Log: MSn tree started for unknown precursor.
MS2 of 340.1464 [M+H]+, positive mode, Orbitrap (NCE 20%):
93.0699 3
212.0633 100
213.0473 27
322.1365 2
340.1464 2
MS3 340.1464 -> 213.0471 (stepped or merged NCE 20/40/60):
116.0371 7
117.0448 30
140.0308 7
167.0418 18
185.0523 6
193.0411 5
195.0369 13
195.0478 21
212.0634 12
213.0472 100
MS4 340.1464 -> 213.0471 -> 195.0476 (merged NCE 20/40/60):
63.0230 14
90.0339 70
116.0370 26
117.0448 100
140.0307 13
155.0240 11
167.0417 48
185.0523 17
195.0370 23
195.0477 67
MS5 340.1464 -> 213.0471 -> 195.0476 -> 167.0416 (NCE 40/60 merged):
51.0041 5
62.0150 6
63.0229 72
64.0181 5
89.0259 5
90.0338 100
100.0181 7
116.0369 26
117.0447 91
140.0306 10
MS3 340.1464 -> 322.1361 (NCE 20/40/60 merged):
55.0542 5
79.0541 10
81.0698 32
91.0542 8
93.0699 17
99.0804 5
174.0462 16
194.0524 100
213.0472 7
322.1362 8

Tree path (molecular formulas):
C16H20F2N3O3+ -(H2O)-> C16H18F2N3O2+
1. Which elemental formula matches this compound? C16H19F2N3O3
2. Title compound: 2-(difluoromethyl)-N-[4-(2-hydroxyethyl)oxan-4-yl]-1H-1,3-benzodiazole-4-carboxamide
3. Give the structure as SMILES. C1COCCC1(CCO)NC(=O)c1cccc2[nH]c(C(F)F)nc12
